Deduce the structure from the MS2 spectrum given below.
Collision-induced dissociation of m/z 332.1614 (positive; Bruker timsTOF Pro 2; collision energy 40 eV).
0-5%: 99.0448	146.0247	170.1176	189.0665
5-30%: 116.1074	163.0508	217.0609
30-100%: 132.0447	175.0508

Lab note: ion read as [M+H]+, so M = 332.1614 - 1.0073 = 331.1541 Da.
Candidates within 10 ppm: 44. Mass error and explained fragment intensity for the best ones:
C10H21N9O2S +0.7 ppm, 73%
C17H21N3O4 +2.8 ppm, 100%
C11H22N7O3P +5.9 ppm, 74%
C10H18FN9O3 +7.4 ppm, 74%
best_formula=C17H21N3O4 ppm_error=+2.8 rdbe=9
Which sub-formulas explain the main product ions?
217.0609 C11H9N2O3+, loss of C6H13NO
189.0665 C10H9N2O2+, loss of C7H13NO2
175.0508 C9H7N2O2+, loss of C8H15NO2
170.1176 C9H16NO2+, loss of C8H6N2O2
163.0508 C8H7N2O2+, loss of C9H15NO2
116.1074 C6H14NO+, loss of C11H8N2O3
99.0448 C5H7O2+, loss of C12H15N3O2
Fragments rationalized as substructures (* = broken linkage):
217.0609 *C(=O)CCn1c(=O)[nH]c(=O)c2ccccc21
189.0665 *CCn1c(=O)[nH]c(=O)c2ccccc21
175.0508 *Cn1c(=O)[nH]c(=O)c2ccccc21
170.1176 *CCC(=O)N1CCOC(CC)C1
Answer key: 1-[3-(2-ethylmorpholin-4-yl)-3-oxopropyl]-1,2,3,4-tetrahydroquinazoline-2,4-dione (C17H21N3O4); SMILES C1C(CC)OCCN1C(=O)CCn1c(=O)[nH]c(=O)c2ccccc21
